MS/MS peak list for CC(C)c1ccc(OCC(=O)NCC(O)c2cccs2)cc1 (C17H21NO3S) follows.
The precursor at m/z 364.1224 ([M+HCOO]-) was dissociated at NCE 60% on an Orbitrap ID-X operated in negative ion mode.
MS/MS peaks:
# M/Z,height,label
44.9976,100,
75.0083,7,
82.9955,16,C4H3S-
135.0807,19,
183.0313,7,
